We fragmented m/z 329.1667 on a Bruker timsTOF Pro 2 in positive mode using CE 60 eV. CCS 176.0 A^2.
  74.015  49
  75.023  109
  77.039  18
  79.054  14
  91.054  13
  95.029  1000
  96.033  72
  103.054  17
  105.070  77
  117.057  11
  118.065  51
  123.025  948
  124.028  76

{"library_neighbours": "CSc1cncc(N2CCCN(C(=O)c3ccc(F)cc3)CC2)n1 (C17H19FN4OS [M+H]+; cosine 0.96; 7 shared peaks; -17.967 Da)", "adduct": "[M+H]+", "candidate_formulas": "C19H21FN2O2 (+2.2 ppm), C12H29N2O4PS (+2.6 ppm), C15H27ClF2O3 (-6.9 ppm), C14H24N4O3S (+7.7 ppm), C10H25ClN6O4 (-9.6 ppm); 42 CHNOPSFCl formulas within 10 ppm", "formula": "C19H21FN2O2", "precursor_ion": "C19H22FN2O2+", "smiles": "O=C(NCc1ccccc1CN1CCOCC1)c1ccc(F)cc1", "name": "4-fluoro-N-({2-[(morpholin-4-yl)methyl]phenyl}methyl)benzamide"}
